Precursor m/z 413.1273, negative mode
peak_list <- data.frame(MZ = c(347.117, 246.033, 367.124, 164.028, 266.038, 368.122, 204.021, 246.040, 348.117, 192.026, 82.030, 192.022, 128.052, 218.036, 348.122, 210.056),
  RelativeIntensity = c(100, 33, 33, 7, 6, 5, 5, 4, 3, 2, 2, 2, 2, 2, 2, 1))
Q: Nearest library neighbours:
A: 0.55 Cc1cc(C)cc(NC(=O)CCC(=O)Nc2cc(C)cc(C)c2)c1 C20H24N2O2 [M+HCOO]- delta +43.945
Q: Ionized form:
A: [M+HCOO]-
Q: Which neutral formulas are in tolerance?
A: C12H23ClFN6O2P (-0.5 ppm), C13H23Cl2FN6O (-0.9 ppm), C18H22ClFN2O3 (-3.3 ppm), C17H16F4N4O (+8.3 ppm); 106 CHNOPSFCl formulas within 10 ppm
Q: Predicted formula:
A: C18H22ClFN2O3
Q: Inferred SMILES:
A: OC1CCN(C(=O)CCC(=O)NC2CC2c2c(F)cccc2Cl)CC1
Q: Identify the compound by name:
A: N-[(1R,2S)-2-(2-chloro-6-fluorophenyl)cyclopropyl]-4-(4-hydroxypiperidin-1-yl)-4-oxobutanamide
Q: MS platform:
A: Bruker timsTOF Pro 2
Q: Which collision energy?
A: stepped 20/40/60 eV
Q: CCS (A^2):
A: 195.7
